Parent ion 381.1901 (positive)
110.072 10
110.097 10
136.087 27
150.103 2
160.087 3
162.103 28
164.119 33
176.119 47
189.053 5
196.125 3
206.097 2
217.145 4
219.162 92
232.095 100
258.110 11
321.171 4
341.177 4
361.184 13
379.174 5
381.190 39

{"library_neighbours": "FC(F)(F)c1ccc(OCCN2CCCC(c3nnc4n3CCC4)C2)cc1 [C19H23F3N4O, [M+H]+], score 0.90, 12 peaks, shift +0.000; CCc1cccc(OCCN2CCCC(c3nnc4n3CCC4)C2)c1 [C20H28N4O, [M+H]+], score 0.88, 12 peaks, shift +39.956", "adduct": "[M+H]+", "neutral_mass": "380.1824", "formula": "C19H23F3N4O", "smiles": "FC(F)(F)c1ccccc1OCCN1CCCC(c2nnc3n2CCC3)C1", "instrument": "Bruker timsTOF Pro 2", "collision_energy": "40 eV", "ccs": "183.1"}
